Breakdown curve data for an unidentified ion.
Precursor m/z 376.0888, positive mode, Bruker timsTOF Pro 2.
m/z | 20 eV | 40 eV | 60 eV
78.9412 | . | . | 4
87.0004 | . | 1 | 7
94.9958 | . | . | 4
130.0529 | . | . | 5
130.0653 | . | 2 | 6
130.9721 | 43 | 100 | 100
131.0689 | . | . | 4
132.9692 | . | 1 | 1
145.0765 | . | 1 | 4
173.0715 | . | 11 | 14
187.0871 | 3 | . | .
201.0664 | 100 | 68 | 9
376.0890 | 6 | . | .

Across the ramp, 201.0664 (C11H9N2O2+) is the base peak at the low end and 130.9721 (C5H4ClS+) at the high end.
Q: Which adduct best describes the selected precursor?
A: [M+H]+
Q: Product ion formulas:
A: 201.0664 C11H9N2O2+; 173.0715 C10H9N2O+; 130.9721 C5H4ClS+
Q: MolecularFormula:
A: C18H18ClN3O2S
Q: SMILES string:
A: CCN(Cc1ccc(Cl)s1)C(=O)c1ccc2[nH]c(=O)n(C3CC3)c2c1
